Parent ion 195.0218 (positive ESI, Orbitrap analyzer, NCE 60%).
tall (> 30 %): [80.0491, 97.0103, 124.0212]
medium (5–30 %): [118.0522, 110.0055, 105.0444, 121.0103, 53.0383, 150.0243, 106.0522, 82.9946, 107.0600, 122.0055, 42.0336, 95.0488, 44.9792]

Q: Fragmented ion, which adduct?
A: [M+H]+
Q: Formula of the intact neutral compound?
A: C8H6N2O2S
Q: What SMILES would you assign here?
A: O=C(O)c1ccc(-c2ccn[nH]2)s1
